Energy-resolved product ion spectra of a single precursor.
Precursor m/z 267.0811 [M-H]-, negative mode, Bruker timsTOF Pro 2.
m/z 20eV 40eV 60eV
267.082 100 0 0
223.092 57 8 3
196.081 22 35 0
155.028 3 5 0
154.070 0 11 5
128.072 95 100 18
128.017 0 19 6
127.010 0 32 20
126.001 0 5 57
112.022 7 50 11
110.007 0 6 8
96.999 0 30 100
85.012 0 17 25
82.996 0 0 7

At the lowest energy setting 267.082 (C12H15N2O3S-) is the base peak; at the highest, 96.999 (C4H3NS-) is.
1. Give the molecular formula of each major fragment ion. 223.092 C11H15N2OS-, 196.081 C10H14NOS-, 128.072 C6H10NO2-, 112.022 C5H6NS-, 96.999 C4H3NS-
2. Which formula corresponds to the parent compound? C12H16N2O3S
3. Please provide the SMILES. O=C(O)C1CCCN(C(=O)CCc2cscn2)C1
